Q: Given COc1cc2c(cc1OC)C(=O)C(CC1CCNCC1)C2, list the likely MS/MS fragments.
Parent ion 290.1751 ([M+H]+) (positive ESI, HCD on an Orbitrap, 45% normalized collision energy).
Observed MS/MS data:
'69.0697': 36
'81.0698': 64
'82.0650': 100
'96.0807': 33
'151.0753': 47
'177.0910': 26
'189.0910': 68
'192.0780': 20
'203.1066': 23
'205.0859': 93
'255.1377': 19
'273.1484': 28
